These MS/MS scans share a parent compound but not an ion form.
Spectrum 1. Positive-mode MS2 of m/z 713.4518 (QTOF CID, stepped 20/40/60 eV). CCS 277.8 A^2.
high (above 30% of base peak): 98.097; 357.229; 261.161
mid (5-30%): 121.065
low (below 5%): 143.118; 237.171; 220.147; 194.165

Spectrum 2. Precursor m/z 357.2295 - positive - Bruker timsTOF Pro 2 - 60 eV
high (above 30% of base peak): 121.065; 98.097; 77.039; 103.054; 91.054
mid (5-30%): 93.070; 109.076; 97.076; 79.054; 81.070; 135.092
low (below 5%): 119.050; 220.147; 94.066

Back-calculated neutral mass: 356.2223 from 713.4518 as [2M+H]+, 356.2222 from 357.2295 as [M+H]+.
- Suggest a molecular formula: C20H28N4O2
- MS2 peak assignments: from the [2M+H]+ precursor, 357.229 C20H29N4O2+, 261.161 C15H21N2O2+, 143.118 C7H15N2O+, 121.065 C8H9O+, 98.097 C6H12N+
- Suggested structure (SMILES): Cc1n[nH]c(C)c1C1CCCCCN1C(=O)NC1CCCc2occc21
